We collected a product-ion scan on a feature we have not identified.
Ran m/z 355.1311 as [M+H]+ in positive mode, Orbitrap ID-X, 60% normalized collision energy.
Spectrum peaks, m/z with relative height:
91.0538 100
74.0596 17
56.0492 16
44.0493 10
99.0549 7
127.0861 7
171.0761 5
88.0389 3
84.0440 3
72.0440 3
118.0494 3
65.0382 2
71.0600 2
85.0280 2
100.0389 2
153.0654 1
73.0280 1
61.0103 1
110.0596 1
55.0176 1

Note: [M+H]+ assumed; M = 355.1311 - 1.0073 = 354.1238 Da.
With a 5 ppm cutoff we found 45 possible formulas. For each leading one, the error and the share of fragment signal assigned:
C10H23N6O4PS -0.2 ppm, 100%
C11H23ClN6O3S -0.7 ppm, 100%
C16H22N2O5S -3.2 ppm, 100%
Coverage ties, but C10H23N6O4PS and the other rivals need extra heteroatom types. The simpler C16H22N2O5S is right (-3.2 ppm; RDBE 7).
What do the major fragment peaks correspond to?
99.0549 C4H7N2O+, loss of C12H16O4S
91.0538 C7H7+, loss of C9H16N2O5S; benzyl/tropylium
74.0596 C3H8NO+, loss of C13H15NO4S
56.0492 C3H6N+, loss of C13H17NO5S
44.0493 C2H6N+, loss of C14H17NO5S
Fragment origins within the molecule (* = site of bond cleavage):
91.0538 *Cc1ccccc1
Final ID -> CSCCC(NC(=O)OCc1ccccc1)C(=O)NC(C)C(=O)O | C16H22N2O5S
